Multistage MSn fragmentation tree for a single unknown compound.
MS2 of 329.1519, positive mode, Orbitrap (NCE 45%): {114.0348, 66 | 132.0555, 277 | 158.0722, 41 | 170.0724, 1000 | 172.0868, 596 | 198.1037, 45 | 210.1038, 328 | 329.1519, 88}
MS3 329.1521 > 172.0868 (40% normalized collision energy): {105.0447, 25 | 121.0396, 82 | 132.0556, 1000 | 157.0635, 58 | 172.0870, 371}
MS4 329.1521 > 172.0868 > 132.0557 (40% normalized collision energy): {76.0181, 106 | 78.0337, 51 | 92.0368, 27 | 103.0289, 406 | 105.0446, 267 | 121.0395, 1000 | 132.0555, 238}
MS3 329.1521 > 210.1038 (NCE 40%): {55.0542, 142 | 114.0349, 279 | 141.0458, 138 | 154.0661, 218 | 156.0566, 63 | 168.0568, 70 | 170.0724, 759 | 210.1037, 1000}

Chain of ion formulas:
C16H18FN6O+ -(C6H8FN3O)-> C10H10N3+ -(C3H4)-> C7H6N3+
C16H18FN6O+ -(C6H5N3)-> C10H13FN3O+
{"adduct": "[M+H]+", "formula": "C16H17FN6O", "smiles": "Cc1nc(N(C)CC2CN(c3ccc(C#N)cn3)C2)[nH]c(=O)c1F"}
